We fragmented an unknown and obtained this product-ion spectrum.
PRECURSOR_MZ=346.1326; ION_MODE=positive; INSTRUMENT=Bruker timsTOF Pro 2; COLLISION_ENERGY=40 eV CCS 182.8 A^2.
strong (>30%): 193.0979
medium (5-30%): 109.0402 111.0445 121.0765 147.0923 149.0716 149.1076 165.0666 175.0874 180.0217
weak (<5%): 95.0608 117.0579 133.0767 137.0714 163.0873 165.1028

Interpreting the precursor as [M+H]+ gives M = 346.1326 - 1.0073, i.e. 345.1253 Da.
Of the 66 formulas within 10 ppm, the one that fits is C18H20ClN3O2 (+2.7 ppm, RDBE 10).
Going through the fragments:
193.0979 C10H13N2O2+, loss of C8H8ClN
180.0217 C9H7ClNO+, loss of C9H14N2O
175.0874 C10H11N2O+, loss of C8H10ClNO
165.0666 C8H9N2O2+, loss of C10H12ClN
147.0923 C9H11N2+, loss of C9H10ClNO2
111.0445 C6H7O2+, loss of C12H14ClN3
109.0402 C5H5N2O+, loss of C13H16ClNO
Taken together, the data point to Cn1ccnc1C1OCCCC1C(=O)N1Cc2ccc(Cl)cc2C1 (C18H20ClN3O2).
